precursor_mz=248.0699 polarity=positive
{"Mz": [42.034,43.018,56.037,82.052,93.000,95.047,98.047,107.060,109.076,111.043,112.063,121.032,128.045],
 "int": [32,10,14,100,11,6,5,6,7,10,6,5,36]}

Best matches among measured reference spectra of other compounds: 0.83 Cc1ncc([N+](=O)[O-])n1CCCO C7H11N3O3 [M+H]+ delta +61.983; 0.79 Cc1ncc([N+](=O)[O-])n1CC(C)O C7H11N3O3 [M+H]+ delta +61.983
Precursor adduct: [M+H]+
Mass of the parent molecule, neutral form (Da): 247.0627
Elemental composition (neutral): C8H13N3O4S
Write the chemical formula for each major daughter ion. 128.045 C4H6N3O2+; 111.043 C4H5N3O+; 109.076 C6H9N2+; 93.000 C2H5O2S+; 82.052 C4H6N2+
What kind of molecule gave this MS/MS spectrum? Azoles / Imidazoles
Annotated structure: CCS(=O)(=O)CCn1c([N+](=O)[O-])cnc1C
What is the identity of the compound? tinidazole
Which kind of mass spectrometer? Orbitrap ID-X
Collision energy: NCE 60
